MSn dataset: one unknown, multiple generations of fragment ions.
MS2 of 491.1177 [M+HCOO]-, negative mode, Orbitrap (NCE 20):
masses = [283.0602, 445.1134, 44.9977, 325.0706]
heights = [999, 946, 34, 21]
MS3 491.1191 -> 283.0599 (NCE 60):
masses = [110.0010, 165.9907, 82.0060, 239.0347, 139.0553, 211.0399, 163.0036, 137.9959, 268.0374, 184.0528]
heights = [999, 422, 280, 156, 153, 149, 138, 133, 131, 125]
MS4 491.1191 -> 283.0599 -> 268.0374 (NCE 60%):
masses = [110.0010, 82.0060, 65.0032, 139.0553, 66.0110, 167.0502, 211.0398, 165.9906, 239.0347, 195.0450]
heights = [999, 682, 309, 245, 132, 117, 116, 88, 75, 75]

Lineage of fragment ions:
C23H23O12- -(C7H12O7)-> C16H11O5- -(CH3)-> C15H8O5-
Question: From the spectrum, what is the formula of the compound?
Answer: C22H22O10
Question: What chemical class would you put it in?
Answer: Flavonoids
Question: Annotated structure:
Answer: COc1c(OC2OC(CO)C(O)C(O)C2O)cc2oc(-c3ccccc3)cc(=O)c2c1O
Question: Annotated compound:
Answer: Oroxylin 7-O-glucoside
